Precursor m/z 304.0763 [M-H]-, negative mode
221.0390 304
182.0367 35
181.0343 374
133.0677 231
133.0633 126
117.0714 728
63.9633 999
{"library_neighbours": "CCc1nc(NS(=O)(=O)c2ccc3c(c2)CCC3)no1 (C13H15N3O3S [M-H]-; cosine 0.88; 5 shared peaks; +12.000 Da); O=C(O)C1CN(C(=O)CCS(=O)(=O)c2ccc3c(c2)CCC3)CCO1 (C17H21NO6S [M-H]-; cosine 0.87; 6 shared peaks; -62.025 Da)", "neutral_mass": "305.0834", "formula": "C14H15N3O3S", "smiles": "O=S(=O)(Nc1noc(C2CC2)n1)c1ccc2c(c1)CCC2", "instrument": "Bruker timsTOF Pro 2", "collision_energy": "60 eV", "ccs": "174.7"}
